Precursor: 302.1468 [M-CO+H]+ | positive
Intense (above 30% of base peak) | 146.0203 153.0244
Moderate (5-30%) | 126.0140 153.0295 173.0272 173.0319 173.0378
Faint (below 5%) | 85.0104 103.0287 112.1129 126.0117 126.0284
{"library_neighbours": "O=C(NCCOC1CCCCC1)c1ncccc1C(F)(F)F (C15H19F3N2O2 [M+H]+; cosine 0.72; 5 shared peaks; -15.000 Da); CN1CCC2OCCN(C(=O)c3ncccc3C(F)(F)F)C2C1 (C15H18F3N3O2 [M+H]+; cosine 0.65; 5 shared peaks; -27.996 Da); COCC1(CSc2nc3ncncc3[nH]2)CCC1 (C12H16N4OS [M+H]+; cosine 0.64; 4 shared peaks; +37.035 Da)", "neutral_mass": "329.1351", "candidate_formulas": "C11H25FN3O3PS (+1.9 ppm), C15H18F3N3O2 (-2.0 ppm), C18H20FN3S (-5.3 ppm); 46 CHNOPSFCl formulas within 10 ppm", "formula": "C15H18F3N3O2", "fragments": "173.0319 C7H4F3N2+; 153.0244 C7H3F2N2+; 146.0203 C6H3F3N+; 126.0140 C6H2F2N+; 103.0287 C6H3N2+", "rdbe": "7", "smiles": "CC(C)CC1C(=O)NCCN1C(=O)c1ncccc1C(F)(F)F", "instrument": "Bruker timsTOF Pro 2", "collision_energy": "60 eV", "ccs": "167.1"}
